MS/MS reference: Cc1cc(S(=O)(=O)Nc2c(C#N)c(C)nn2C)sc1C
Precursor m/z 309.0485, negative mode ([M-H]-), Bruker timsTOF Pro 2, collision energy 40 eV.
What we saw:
(90.0091, 20)
(106.0404, 20) = C5H4N3-
(110.0190, 3) = C6H6S-
(111.0272, 100) = C6H7S-
(120.0440, 4)
(133.0519, 38) = C6H5N4-
(134.0598, 35)
(167.0025, 3) = C5H3N4OS-
(174.9887, 8) = C6H7O2S2-
(229.0549, 3)
(230.0622, 22)
(309.0480, 64) = C12H13N4O2S2-
Ion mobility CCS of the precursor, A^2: 166.8
